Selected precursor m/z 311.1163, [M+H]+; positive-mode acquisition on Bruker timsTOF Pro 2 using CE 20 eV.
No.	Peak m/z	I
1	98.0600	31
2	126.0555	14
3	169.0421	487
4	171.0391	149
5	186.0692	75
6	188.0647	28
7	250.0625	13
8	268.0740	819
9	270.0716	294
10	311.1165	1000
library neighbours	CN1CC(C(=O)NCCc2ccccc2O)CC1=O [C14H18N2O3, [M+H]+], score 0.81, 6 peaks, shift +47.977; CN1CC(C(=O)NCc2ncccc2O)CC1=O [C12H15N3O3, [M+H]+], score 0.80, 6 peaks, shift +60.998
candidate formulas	C8H19ClN8OS (-0.3 ppm), C12H22O7S (+1.3 ppm), C15H19ClN2O3 (+1.9 ppm), C8H15F5N4O3 (+8.4 ppm); 46 CHNOPSFCl formulas within 10 ppm
formula	C15H19ClN2O3
groups	amide; lactam; methoxy; benzene ring; aryl chloride
smiles	C1(C(=O)NCCc2ccc(OC)cc2Cl)CC(=O)N(C)C1
